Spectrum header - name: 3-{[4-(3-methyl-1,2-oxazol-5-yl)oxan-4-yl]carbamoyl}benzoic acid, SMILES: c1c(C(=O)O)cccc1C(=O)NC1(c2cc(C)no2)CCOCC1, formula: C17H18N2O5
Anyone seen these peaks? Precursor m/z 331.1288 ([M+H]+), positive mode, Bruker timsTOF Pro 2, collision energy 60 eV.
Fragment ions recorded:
strong (>30%): 67.0541 [C5H7+] 82.0301 [C4H4NO+] 91.0535 [C7H7+] 94.0667 [C6H8N+]
medium (5-30%): 79.0563 106.0650 [C7H8N+] 108.0577 [C7H8O+] 121.0292 [C7H5O2+]
Ion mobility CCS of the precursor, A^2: 240.1
